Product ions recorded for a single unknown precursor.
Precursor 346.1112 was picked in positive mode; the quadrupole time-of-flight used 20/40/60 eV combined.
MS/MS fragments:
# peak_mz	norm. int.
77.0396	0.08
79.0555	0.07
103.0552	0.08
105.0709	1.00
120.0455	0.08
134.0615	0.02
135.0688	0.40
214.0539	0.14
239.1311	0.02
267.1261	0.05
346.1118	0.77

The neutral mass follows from [M+H]+ as 346.1112 - 1.0073 = 345.1039 Da.
Accurate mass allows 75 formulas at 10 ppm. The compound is C18H19NO4S (+1.3 ppm, 10 rings plus double bonds).
The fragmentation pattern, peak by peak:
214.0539 C9H12NO3S+, loss of C9H8O
135.0688 C8H9NO+, loss of C10H11O3S
105.0709 C8H9+, loss of C10H11NO4S
103.0552 C8H7+, loss of C10H13NO4S
77.0396 C6H5+, loss of C12H15NO4S; phenyl
Fragment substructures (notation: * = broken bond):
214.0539 *N1CCOc2ccc(S(C)(=O)=O)cc21
135.0688 *c1ccc2c(c1)N(*)CCO2
105.0709 *C(C)c1ccccc1
103.0552 *C(C)c1ccccc1
What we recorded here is (2S)-1-(6-methanesulfonyl-3,4-dihydro-2H-1,4-benzoxazin-4-yl)-2-phenylpropan-1-one, with formula C18H19NO4S and SMILES CC(C(=O)N1CCOc2ccc(S(C)(=O)=O)cc21)c1ccccc1.
